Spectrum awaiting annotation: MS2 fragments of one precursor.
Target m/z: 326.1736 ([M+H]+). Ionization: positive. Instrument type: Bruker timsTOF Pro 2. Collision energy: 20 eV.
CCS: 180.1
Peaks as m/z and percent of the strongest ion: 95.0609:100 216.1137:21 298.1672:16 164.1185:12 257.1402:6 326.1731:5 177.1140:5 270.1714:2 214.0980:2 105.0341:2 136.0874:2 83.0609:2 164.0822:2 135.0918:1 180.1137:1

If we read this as [M+H]+, the neutral should be 326.1736 - 1.0073 = 325.1663 Da.
Searched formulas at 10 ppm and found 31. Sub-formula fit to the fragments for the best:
C13H20FN7O2 +0.2 ppm, 99%
C14H24N5O2P -1.3 ppm, 95%
C16H19N7O +3.7 ppm, 100%
C11H19F4N7 +7.7 ppm, 96%
Parsimony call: C16H19N7O (+3.7 ppm, RDBE 11) beats C13H20FN7O2, which covers the fragments equally but needs more heteroatom kinds.
Peak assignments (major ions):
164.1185 C9H14N3+, loss of C7H6N4O
95.0609 C5H7N2+, loss of C11H13N5O
Fragment-to-structure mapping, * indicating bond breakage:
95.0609 *Cc1nccn1C
Verdict: N-methyl-N-[(1-methyl-1H-imidazol-2-yl)methyl]-2-(5-phenyl-2H-1,2,3,4-tetrazol-2-yl)propanamide, formula C16H19N7O, SMILES c1ccccc1-c1nnn(C(C)C(=O)N(C)Cc2nccn2C)n1.
